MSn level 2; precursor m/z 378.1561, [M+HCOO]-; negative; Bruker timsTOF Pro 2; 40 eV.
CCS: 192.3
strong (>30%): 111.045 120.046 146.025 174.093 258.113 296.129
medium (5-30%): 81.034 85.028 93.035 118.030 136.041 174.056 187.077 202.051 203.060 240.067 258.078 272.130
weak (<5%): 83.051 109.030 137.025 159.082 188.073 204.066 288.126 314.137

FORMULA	C18H23NO5
SMILES	CC1(C)CC(NC(=O)C2=CC(O)C(O)C(O)C2)c2ccccc2O1
NAME	(3R,4S,5R)-N-(2,2-dimethyl-3,4-dihydro-2H-1-benzopyran-4-yl)-3,4,5-trihydroxycyclohex-1-ene-1-carboxamide
